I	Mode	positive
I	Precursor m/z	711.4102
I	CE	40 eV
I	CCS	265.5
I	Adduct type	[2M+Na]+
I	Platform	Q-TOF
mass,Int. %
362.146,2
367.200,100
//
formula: C20H28N2O3
fragments: 367.200 C20H28N2NaO3+
rdbe: 8
